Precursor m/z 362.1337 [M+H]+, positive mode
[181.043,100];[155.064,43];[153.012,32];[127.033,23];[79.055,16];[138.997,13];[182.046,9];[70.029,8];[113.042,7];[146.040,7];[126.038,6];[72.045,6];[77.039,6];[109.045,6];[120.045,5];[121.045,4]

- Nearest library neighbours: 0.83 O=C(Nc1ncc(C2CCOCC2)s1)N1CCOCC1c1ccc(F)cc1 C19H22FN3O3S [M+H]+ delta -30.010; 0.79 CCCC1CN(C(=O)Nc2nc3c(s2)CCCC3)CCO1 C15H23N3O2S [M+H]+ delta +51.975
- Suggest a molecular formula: C18H20FN3O2S
- Product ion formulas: 181.043 C8H9N2OS+, 155.064 C7H11N2S+, 153.012 C6H5N2OS+, 127.033 C5H7N2S+, 70.029 C3H4NO+
- What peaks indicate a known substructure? 109.045 = fluorobenzyl
- In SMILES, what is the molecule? O=C(Nc1nc2c(s1)CCCC2)N1CCOCC1c1ccc(F)cc1
- MS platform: Bruker timsTOF Pro 2
- Collision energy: 60 eV
- Collision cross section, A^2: 184.2
